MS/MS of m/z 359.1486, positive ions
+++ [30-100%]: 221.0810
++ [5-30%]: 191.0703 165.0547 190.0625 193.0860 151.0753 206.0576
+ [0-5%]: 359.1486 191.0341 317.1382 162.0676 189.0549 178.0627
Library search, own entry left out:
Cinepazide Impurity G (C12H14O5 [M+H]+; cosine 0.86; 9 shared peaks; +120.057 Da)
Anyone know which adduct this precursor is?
[M+H]+
Which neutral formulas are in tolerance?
C20H22O6 (-0.9 ppm), C17H14N10 (+2.9 ppm), C13H19FN6O5 (+3.4 ppm); 41 CHNOPSFCl formulas within 5 ppm
What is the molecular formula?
C20H22O6
Which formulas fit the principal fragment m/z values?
221.0810 C12H13O4+; 191.0703 C11H11O3+; 165.0547 C9H9O3+
Molecule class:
Phenylpropanoids and polyketides > Linear 1,3-diarylpropanoids > Chalcones and dihydrochalcones
2D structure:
COc1ccc(C(=O)C=Cc2cc(OC)c(OC)c(OC)c2)cc1OC
Identify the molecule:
MD2-IN-1
Instrument:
Orbitrap ID-X
Energy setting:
NCE 30
